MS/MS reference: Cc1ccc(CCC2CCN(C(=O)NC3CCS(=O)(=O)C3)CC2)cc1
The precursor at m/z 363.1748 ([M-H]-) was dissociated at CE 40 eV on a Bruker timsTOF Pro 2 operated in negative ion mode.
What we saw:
271.1817 16
78.9873 100
63.9634 13
CCS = 202.6
